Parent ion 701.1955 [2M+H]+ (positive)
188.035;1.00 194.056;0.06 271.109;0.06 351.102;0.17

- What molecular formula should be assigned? C16H18N2O5S
- Fragment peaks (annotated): 271.109 C15H15N2O3+, 188.035 C10H6NO3+
- Identify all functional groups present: amide, imide, sulfone, benzene ring, piperidine
- Deduced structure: CN1C(=O)c2ccc(C(=O)N3CCCC(S(C)(=O)=O)C3)cc2C1=O
- Instrument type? Bruker timsTOF Pro 2
- Which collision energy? 60 eV
- Collision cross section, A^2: 241.3
